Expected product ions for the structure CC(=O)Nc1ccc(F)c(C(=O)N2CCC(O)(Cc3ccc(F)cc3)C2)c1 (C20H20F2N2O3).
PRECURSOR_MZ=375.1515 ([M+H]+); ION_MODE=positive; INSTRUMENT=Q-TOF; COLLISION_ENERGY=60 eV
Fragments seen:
data:
  83.030: 47
  90.034: 8
  109.045: 4
  110.040: 100
  111.024: 27
  124.056: 8
  138.035: 26
  139.022: 11
  152.051: 17
  180.046: 46
CCS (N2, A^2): 187.6
